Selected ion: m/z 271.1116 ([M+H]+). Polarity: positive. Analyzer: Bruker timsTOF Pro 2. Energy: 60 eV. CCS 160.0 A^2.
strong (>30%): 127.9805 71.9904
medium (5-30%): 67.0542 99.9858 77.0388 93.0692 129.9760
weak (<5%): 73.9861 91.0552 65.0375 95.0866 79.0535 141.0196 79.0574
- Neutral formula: C12H18N2O3S
- Annotated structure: CN(C(=O)c1csc(=O)[nH]1)C1CCC(CO)CC1
